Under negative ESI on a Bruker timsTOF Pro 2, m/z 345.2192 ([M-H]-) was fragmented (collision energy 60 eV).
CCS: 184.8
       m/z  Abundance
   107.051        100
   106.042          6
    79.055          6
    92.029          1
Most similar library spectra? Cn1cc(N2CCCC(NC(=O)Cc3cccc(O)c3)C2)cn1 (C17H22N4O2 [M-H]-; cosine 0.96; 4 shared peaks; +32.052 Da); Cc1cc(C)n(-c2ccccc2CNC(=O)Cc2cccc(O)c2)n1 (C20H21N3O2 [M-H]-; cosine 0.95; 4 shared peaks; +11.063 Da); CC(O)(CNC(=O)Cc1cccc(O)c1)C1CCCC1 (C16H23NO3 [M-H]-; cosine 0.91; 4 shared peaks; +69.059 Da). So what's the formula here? C20H30N2O3. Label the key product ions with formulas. 107.051 C7H7O-, 106.042 C7H6O-, 79.055 C6H7-. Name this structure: 2-(3-hydroxyphenyl)-N-({1-[(morpholin-4-yl)methyl]cyclohexyl}methyl)acetamide. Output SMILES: O1CCN(CC2(CNC(=O)Cc3cccc(O)c3)CCCCC2)CC1.
